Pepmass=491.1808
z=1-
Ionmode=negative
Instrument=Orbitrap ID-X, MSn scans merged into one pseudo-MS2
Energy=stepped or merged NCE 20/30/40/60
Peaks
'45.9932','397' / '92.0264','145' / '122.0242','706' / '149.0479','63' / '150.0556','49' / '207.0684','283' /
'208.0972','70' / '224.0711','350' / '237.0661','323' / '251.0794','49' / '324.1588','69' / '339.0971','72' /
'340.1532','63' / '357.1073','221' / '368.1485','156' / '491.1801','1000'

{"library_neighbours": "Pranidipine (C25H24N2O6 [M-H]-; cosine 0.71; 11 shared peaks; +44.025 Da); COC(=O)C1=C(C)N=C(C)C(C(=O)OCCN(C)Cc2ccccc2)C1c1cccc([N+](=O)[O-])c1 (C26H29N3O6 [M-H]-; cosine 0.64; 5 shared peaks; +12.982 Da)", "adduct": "[M-H]-", "candidate_formulas": "C18H33ClF3N4O4P (+0.1 ppm), C28H29FN2O3S (-0.4 ppm), C16H30ClN10O4P (+0.6 ppm), C23H36Cl2FN2O2P (+1.1 ppm), C27H28N2O7 (-3.2 ppm); 160 CHNOPSFCl formulas within 5 ppm", "formula": "C27H28N2O7", "fragments": "237.0661 C14H9N2O2-; 122.0242 C6H4NO2-; 45.9932 NO2-", "smiles": "C(COC(=O)C1=C(C)NC(C)=C(C(=O)OCC=Cc2ccccc2)C1c1cccc([N+](=O)[O-])c1)OC", "name": "cilnidipine"}
